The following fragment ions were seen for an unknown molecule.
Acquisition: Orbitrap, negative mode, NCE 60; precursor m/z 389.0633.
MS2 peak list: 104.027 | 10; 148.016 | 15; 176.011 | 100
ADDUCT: [M+Cl]-
FORMULA: C16H18O9
CLASS: Phenylpropanoids and polyketides > Coumarins and derivatives > Coumarin glycosides
SMILES: COc1cc2ccc(=O)oc2cc1OC1OC(CO)C(O)C(O)C1O
NAME: Scopolin
